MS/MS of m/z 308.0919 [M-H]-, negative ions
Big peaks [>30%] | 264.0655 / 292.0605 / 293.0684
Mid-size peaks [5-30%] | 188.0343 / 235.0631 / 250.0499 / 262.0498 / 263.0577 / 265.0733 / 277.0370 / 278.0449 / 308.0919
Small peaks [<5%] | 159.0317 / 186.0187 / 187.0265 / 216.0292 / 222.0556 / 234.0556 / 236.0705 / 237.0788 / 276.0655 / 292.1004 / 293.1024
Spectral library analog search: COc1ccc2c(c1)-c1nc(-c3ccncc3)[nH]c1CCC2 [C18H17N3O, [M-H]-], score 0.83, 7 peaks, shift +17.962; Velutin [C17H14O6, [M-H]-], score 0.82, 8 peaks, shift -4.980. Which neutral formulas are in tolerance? C11H17F6NS (+1.9 ppm), C8H17Cl2N9 (+2.5 ppm), C18H15NO4 (-3.0 ppm), C12H20ClNO6 (+4.1 ppm), C16H14F3NO2 (+4.9 ppm); 26 CHNOPSFCl formulas within 5 ppm. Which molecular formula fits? C18H15NO4. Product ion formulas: 293.0684 C17H11NO4-; 292.0605 C17H10NO4-; 278.0449 C16H8NO4-; 264.0655 C16H10NO3-; 263.0577 C16H9NO3-. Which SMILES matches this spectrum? COc1cc(OC)c2c(=O)c(C(=O)c3ccccc3)c[nH]c2c1. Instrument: Orbitrap ID-X. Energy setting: NCE 45.
